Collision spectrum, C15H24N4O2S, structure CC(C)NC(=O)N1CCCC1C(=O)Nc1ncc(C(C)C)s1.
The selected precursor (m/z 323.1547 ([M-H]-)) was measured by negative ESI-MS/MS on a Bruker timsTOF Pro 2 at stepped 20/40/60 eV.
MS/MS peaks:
97.994/6[C3H2N2S-] 138.067/100[C6H8N3O-] 141.050/8[C6H9N2S-] 195.047/7 238.102/99[C11H16N3OS-]
